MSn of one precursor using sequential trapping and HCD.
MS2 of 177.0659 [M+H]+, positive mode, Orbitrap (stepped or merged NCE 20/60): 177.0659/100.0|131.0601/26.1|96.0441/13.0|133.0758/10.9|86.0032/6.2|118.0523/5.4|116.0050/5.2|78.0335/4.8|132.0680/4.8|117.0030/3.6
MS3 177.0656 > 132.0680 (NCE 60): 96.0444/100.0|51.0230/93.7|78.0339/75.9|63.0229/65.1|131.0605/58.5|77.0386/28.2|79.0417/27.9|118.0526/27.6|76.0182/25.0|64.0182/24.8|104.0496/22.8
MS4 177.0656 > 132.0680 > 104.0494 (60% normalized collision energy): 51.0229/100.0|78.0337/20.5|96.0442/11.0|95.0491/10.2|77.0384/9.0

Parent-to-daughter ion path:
C9H9N2O2+ -(CHO2)-> C8H8N2+ -(CH2N)-> C7H6N+
- Formula: C9H8N2O2
- Inferred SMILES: Cc1cnc2cc(C(=O)O)ccn12
- Which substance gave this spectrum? 3-METHYLIMIDAZO[1,2-A]PYRIDINE-7-CARBOXYLIC ACID
